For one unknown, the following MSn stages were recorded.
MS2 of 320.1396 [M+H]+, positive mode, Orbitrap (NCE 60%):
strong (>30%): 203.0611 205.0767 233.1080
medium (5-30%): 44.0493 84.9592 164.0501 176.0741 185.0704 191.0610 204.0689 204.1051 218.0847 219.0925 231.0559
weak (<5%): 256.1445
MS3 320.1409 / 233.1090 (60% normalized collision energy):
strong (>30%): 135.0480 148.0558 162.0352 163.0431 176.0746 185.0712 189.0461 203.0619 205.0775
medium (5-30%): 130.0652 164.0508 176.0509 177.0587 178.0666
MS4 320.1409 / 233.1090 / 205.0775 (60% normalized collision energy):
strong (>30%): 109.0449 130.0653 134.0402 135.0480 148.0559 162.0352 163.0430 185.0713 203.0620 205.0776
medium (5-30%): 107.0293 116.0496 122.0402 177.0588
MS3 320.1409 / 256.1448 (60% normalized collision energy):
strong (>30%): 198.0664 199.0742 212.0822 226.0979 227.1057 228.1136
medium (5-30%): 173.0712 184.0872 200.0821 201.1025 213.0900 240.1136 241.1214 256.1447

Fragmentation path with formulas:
C16H19FN3O3+, minus C3H5NO2 gives C13H14FN2O+, minus C2H4 gives C11H10FN2O+
C16H19FN3O3+, minus CHFO2 gives C15H18N3O+
Q: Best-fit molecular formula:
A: C16H18FN3O3
Q: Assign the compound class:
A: Quinoline carboxylic acids
Q: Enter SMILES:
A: CCn1cc(C(=O)O)c(=O)c2cc(F)c(N3CCNCC3)cc21
Q: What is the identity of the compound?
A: norfloxacin
